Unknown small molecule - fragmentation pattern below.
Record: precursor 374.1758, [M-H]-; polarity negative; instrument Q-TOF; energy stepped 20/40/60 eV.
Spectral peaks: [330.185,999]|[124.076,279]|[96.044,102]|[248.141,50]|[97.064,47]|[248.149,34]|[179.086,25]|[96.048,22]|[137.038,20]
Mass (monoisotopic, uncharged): 375.1828
Looking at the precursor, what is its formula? C16H28N3O5S-
Dominant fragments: 330.185 C15H28N3O3S-, 124.076 C7H10NO-, 96.044 C5H6NO-
Suggest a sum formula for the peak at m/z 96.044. C5H6NO-
Losses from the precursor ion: CO2 (carbon dioxide) to 330.185
Composition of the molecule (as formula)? C16H29N3O5S
Total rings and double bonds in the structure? 4
Functional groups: carboxylic acid, amide, sulfonamide, piperazine
Can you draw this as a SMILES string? CCCN(CCC)S(=O)(=O)N1CCN(C(=O)C2(C(=O)O)CCC2)CC1
